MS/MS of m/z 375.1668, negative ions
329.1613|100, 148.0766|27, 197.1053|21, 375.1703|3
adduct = [M+HCOO]-
neutral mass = 330.1692
formula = C17H22N4O3
fragments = 329.1613 C17H21N4O3-, 197.1053 C8H13N4O2-, 148.0766 C9H10NO-
smiles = C1(NC(=O)NCc2cnn(CCOC)c2)COc2ccccc2C1
instrument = Bruker timsTOF Pro 2
collision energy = stepped 20/40/60 eV
ccs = 195.4
